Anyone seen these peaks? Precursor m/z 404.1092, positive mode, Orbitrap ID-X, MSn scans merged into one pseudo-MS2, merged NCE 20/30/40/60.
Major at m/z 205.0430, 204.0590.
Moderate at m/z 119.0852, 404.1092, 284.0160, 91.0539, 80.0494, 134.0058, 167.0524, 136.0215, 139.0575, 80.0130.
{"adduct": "[M+H]+", "neutral_mass": "403.1024", "candidate_formulas": "C24H15F2NO3 (-0.2 ppm), C19H21N3O3S2 (-1.3 ppm), C17H12F3N7O2 (+3.6 ppm), C16H23Cl2N5OS (+4.7 ppm), C22H15ClFN5 (+4.8 ppm); 86 CHNOPSFCl formulas within 5 ppm", "formula": "C19H21N3O3S2", "fragments": "205.0430 C10H9N2OS+, 204.0590 C10H10N3S+, 119.0852 C9H11+", "smiles": "Cc1cc(C)c(S(=O)(=O)NCCn2nc(-c3cccs3)ccc2=O)cc1C"}
